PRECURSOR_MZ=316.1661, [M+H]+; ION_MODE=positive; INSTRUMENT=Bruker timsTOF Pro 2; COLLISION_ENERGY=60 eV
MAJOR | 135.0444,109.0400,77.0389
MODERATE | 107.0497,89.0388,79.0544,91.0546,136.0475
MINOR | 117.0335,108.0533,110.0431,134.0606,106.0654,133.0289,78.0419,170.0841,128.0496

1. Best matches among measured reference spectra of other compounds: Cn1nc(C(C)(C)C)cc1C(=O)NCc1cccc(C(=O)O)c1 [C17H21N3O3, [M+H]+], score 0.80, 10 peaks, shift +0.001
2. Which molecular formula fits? C17H21N3O3
3. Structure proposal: Cc1cc(C(=O)NCc2cccc(C(=O)O)c2)nn1C(C)(C)C
